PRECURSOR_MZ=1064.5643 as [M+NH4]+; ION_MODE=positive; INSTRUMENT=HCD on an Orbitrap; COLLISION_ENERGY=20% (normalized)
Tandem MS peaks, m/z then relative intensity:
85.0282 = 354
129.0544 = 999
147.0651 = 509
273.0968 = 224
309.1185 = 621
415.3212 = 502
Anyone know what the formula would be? C51H82O22. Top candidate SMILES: CC1CCC2(OC1)OC1CC3C4CC=C5CC(OC6OC(CO)C(OC7OC(CO)C(O)C(OC8OC(CO)C(O)C(O)C8O)C7O)C(O)C6OC6OC(C)C(O)C(O)C6O)CCC5(C)C4CCC3(C)C1C2C. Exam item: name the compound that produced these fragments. Zingiberen newsaponin. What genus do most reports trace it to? Dioscorea.
